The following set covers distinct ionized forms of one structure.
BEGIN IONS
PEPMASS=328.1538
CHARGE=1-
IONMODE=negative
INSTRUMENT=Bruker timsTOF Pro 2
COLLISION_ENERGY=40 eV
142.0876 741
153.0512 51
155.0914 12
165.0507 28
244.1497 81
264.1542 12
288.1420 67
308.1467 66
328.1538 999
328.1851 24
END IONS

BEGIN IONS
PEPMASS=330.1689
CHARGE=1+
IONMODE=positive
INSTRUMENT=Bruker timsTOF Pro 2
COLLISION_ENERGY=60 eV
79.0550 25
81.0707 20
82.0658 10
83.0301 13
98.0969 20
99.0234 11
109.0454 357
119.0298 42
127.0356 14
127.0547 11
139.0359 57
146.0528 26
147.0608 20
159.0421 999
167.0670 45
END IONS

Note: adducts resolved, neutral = 329.1611 from 328.1538 as [M-H]-; 329.1616 from 330.1689 as [M+H]+.
FORMULA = C17H22F3NO2
FRAGMENTS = from the [M-H]- precursor, 308.1467 C17H20F2NO2-; 288.1420 C17H19FNO2-; 244.1497 C16H19FN-; 153.0512 C9H7F2-; 142.0876 C7H12NO2-
SMILES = CC1CC(C(=O)O)CCN1CCCc1ccc(C(F)(F)F)cc1
